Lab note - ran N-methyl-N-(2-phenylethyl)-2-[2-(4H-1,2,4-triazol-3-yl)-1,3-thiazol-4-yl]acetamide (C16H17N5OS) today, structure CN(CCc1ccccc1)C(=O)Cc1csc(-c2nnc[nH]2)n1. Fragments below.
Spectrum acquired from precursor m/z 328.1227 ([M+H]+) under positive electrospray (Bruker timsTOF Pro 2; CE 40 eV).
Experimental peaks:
High [above 30% of base peak]: 165.024,105.071
Mid [5-30%]: 136.113
Low [below 5%]: 193.019
CCS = 171.9
